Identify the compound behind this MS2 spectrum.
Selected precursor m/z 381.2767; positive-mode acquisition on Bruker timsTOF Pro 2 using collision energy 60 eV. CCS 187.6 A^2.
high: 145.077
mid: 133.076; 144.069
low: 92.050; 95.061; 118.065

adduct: [M+H]+
formula: C22H32N6
smiles: C1CCC(CN(C)Cc2cnc3c(C)cccn23)C(c2cnn(C)c2)N1CC
